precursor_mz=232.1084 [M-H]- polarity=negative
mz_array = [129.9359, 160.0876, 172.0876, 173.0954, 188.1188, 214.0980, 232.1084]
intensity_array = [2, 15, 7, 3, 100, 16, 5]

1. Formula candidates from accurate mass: C7H16ClN7 (+0.5 ppm), C7H15F4N3O (+2.4 ppm), C12H15N3O2 (-3.2 ppm)
2. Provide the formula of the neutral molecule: C12H15N3O2
3. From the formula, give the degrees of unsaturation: 7
4. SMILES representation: Cc1nc2cc(C)nn2c(C)c1CCC(=O)O
5. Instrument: Orbitrap ID-X
6. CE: NCE 30%
